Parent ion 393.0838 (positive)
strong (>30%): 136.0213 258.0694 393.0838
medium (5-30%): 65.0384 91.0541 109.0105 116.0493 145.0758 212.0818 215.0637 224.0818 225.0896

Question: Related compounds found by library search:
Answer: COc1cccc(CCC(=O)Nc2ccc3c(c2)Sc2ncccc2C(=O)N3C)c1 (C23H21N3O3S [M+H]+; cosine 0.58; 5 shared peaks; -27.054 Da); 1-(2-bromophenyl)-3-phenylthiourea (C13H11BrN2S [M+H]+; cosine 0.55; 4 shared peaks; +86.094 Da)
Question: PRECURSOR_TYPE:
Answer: [M+H]+
Question: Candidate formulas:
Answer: C20H16N4OS2 (-0.1 ppm), C19H12N4O6 (+2.1 ppm), C15H16F4N4S2 (+3.2 ppm), C19H20O5S2 (+3.3 ppm), C13H14F2N4O8 (-3.7 ppm); 104 CHNOPSFCl formulas within 5 ppm
Question: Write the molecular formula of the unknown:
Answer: C20H16N4OS2
Question: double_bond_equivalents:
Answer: 15
Question: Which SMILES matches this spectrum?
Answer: Cc1ccccc1-n1nc2c(c1NC(=O)c1nc3ccccc3s1)CSC2
Question: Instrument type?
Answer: Orbitrap ID-X, MSn scans merged into one pseudo-MS2
Question: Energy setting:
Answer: merged NCE 20/30/40/60
